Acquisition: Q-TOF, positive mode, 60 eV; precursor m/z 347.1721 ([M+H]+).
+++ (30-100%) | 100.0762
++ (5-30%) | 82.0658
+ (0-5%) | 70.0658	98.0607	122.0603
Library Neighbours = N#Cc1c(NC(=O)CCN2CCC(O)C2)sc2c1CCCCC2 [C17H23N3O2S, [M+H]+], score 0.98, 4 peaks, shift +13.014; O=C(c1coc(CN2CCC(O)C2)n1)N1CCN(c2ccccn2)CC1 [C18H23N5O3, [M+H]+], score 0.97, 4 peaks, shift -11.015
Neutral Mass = 346.1641
Formula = C17H22N4O4
Rdbe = 9
Groups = amide; alcohol; methoxy; tertiary amine; pyridine; pyrrolidine
Name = 2-[(3-hydroxypyrrolidin-1-yl)methyl]-N-[(6-methoxypyridin-2-yl)methyl]-N-methyl-1,3-oxazole-4-carboxamide
Smiles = c1(CN(C)C(=O)c2coc(CN3CCC(O)C3)n2)cccc(OC)n1
